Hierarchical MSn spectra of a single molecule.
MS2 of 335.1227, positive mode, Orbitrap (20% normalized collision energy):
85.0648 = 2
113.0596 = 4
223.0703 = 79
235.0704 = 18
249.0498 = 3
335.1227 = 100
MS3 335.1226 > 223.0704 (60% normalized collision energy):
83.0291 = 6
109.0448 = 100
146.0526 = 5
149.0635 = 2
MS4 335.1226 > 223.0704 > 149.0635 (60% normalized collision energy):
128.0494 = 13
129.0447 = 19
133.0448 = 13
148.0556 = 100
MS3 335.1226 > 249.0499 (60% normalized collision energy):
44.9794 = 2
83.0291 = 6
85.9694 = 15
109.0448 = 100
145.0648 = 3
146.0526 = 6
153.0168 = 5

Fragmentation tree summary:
C17H20FN2O2S+ -(C6H8O2)-> C11H12FN2S+
C17H20FN2O2S+ -(C5H10O)-> C12H10FN2OS+
1. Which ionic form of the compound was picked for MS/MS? [M+H]+
2. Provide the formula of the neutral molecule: C17H19FN2O2S
3. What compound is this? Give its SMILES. Cc1nc(NC(=O)C2CCCOC2)sc1Cc1ccc(F)cc1
